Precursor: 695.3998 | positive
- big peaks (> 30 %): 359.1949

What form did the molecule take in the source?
[2M+Na]+
Which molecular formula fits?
C18H28N2O4
Which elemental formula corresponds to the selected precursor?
C36H56N4NaO8+
Label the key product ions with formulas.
359.1949 C18H28N2NaO4+
Which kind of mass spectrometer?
Bruker timsTOF Pro 2
Energy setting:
20 eV
Collision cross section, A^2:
260.1
